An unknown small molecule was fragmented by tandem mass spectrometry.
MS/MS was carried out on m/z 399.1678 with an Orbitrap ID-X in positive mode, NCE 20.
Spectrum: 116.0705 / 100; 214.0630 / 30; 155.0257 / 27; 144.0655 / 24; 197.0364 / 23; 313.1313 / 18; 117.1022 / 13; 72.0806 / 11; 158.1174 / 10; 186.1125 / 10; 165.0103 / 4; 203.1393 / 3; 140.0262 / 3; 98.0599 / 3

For [M+H]+ the neutral molecule weighs 399.1678 - 1.0073 = 398.1605.
Formula: C19H27ClN2O5, -0.8 ppm, RDBE 7 (one of 62 candidates at 5 ppm).
Consistent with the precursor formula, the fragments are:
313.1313 C15H22ClN2O3+, loss of C4H6O2
214.0630 C10H13ClNO2+, loss of C9H15NO3
197.0364 C10H10ClO2+, loss of C9H18N2O3
158.1174 C8H16NO2+, loss of C11H12ClNO3
155.0257 C8H8ClO+, loss of C11H20N2O4
144.0655 C6H10NO3+, loss of C13H18ClNO2
117.1022 C5H13N2O+, loss of C14H15ClO4
116.0705 C5H10NO2+, loss of C14H18ClNO3
72.0806 C4H10N+, loss of C15H18ClNO5; valine immonium
Fragment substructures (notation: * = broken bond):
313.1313 *NC(C(=O)NC(CC(=O)OC)c1ccc(Cl)cc1)C(C)C
214.0630 *NC(CC(=O)OC)c1ccc(Cl)cc1
197.0364 *C(CC(=O)OC)c1ccc(Cl)cc1
158.1174 *C(NC(=O)OC(C)C)C(C)C
Top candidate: (S,S)-Valifenalate, C19H27ClN2O5, SMILES COC(=O)CC(NC(=O)C(NC(=O)OC(C)C)C(C)C)c1ccc(Cl)cc1
Chemical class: Organic acids and derivatives > Peptidomimetics > Hybrid peptides
